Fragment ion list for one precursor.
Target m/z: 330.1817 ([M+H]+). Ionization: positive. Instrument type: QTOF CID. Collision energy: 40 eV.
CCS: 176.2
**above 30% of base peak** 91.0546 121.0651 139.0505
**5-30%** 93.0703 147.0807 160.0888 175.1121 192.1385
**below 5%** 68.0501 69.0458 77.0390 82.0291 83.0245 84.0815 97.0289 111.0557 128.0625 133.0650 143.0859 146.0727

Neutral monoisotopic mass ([M+H]+): 330.1817 - 1.0073 = 329.1744 Da
Even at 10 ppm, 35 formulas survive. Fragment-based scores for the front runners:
C18H23N3O3 +1.5 ppm, 100%
C12H24N7O2P +4.6 ppm, 100%
C11H20FN9O2 +6.1 ppm, 100%
Parsimony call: C18H23N3O3 (+1.5 ppm, RDBE 9) beats C12H24N7O2P, which covers the fragments equally but needs more heteroatom kinds.
Annotated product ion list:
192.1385 C12H18NO+, loss of C6H6N2O2
175.1121 C12H15O+, loss of C6H9N3O2
147.0807 C10H11O+, loss of C8H13N3O2
139.0505 C6H7N2O2+, loss of C12H17NO
121.0651 C8H9O+, loss of C10H15N3O2
93.0703 C7H9+, loss of C11H15N3O3
91.0546 C7H7+, loss of C11H17N3O3; benzyl/tropylium
Bond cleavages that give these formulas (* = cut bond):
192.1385 *N1CCCC1Cc1ccccc1OC
175.1121 *CCCC(*)Cc1ccccc1OC
147.0807 *CC(*)Cc1ccccc1OC
139.0505 *C(=O)CCc1nc(C)no1
The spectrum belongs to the C18H23N3O3 compound COc1ccccc1CC1CCCN1C(=O)CCc1nc(C)no1.
